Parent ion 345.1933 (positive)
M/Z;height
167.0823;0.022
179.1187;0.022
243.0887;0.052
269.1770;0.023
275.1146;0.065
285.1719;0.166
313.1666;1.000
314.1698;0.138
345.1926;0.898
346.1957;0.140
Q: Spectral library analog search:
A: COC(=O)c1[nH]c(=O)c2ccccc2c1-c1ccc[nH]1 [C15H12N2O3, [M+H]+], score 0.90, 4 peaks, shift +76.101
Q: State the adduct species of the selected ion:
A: [M+H]+
Q: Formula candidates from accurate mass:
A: C18H24N4O3 (+3.4 ppm), C13H25ClN8O (+5.9 ppm), C13H24F4N4O2 (+7.2 ppm); 42 CHNOPSFCl formulas within 10 ppm
Q: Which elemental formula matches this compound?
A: C18H24N4O3
Q: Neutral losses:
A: CH4O (methanol) to 313.1666
Q: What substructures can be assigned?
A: ester, amide, methoxy, pyridine, pyrazole
Q: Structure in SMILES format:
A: CCC(CC)n1ncc(C(=O)NC(C(=O)OC)c2cccnc2)c1C
Q: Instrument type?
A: Bruker timsTOF Pro 2
Q: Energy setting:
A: 20 eV
Q: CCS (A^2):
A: 194.0
